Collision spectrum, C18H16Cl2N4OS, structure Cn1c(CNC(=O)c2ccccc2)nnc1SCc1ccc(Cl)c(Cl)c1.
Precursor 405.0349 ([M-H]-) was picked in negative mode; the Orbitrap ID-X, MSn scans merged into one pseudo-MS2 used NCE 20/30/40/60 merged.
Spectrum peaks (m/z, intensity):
57.9755:100 114.0131:78 141.0239:95 159.0561:27 215.0932:52 245.0501:91 246.0575:20 405.0344:20
